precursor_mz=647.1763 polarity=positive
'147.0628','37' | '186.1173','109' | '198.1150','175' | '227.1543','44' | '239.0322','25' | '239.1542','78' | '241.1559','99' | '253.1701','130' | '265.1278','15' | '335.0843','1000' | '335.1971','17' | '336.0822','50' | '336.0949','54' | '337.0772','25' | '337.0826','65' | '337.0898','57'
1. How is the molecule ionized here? [2M+Na]+
2. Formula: C14H17FN2O3S
3. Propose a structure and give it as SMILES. CC1CCC(CO)CN1S(=O)(=O)c1cccc(F)c1C#N
4. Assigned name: 2-fluoro-6-{[5-(hydroxymethyl)-2-methylpiperidin-1-yl]sulfonyl}benzonitrile
5. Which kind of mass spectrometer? Bruker timsTOF Pro 2
6. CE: 60 eV
7. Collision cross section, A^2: 238.7
